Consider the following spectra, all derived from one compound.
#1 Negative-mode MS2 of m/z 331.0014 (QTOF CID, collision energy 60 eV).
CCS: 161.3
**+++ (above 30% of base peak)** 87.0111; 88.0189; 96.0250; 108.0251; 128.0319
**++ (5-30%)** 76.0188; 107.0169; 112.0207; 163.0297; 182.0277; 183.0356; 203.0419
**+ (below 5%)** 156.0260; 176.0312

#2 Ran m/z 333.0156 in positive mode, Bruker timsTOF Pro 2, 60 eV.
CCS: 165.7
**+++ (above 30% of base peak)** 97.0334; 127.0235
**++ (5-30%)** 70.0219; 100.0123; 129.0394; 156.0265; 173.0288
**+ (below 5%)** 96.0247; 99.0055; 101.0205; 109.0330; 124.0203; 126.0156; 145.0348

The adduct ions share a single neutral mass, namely 332.0087 from 331.0014 as [M-H]-; 332.0083 from 333.0156 as [M+H]+.
Q: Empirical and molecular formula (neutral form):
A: C12H7F3N2O4S
Q: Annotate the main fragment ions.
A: from the [M-H]- precursor, 128.0319 C6H4F2N-, 108.0251 C6H3FN-, 96.0250 C5H3FN-, 76.0188 C5H2N-
Q: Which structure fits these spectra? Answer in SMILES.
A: O=C(O)c1cc(NS(=O)(=O)c2cncc(F)c2)c(F)cc1F
